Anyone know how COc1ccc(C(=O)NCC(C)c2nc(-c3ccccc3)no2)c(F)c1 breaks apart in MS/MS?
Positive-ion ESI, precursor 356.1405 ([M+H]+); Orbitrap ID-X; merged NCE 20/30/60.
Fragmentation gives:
153.0346 100 C8H6FO2+
170.0613 27 C8H9FNO2+
187.0868 18 C11H11N2O+
69.0334 14 C4H5O+
238.0878 6
110.0162 5 C6H3FO+
113.0396 4 C6H6FO+
95.0490 3
356.1404 3 C19H19FN3O3+
123.0352 3
97.0446 2 C6H6F+
